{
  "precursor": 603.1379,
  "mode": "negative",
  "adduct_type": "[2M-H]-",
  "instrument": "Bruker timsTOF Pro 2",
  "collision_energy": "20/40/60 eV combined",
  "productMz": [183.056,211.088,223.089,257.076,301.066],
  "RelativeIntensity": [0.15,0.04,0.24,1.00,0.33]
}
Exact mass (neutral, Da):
302.0725
Q: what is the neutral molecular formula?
C15H14N2O3S
Major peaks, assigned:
257.076 C14H13N2OS-
Give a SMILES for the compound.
O=C(O)Cc1cccc(NC(=O)c2csc(C3CC3)n2)c1
Assigned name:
2-[3-(2-cyclopropyl-1,3-thiazole-4-amido)phenyl]acetic acid
